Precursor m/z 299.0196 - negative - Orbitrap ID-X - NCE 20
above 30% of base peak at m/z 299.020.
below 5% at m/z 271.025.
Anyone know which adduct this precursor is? [M-H]-
Mass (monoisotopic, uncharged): 300.0270
MolecularFormula: C15H8O7
Natural-product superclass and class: Shikimates and Phenylpropanoids / Isoflavonoids / Coumestan
Give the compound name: Demethylwedelolactone
Q: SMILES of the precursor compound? O=c1oc2cc(O)cc(O)c2c2oc3cc(O)c(O)cc3c12
Which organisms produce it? Eclipta prostrata, Eclipta alba, among others
